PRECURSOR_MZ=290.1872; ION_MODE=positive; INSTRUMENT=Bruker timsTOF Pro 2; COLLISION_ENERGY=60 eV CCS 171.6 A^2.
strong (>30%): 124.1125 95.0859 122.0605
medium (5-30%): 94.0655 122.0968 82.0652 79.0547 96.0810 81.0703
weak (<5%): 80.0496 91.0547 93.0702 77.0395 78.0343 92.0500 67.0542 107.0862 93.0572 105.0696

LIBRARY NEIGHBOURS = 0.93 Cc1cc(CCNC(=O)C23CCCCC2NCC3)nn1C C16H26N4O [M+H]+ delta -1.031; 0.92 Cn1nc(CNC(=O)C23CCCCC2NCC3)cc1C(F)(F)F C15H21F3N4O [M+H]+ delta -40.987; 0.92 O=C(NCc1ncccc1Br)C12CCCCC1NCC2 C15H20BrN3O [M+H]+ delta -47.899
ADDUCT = [M+H]+
FORMULA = C16H23N3O2
FRAGMENTS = 124.1125 C8H14N+, 122.0968 C8H12N+, 122.0605 C7H8NO+, 96.0810 C6H10N+, 95.0859 C7H11+, 94.0655 C6H8N+, 82.0652 C5H8N+, 79.0547 C6H7+
GROUPS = amide; secondary amine; pyridine; pyrrolidine
SMILES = Cc1c[nH]c(=O)c(CNC(=O)C23CCCCC2NCC3)c1
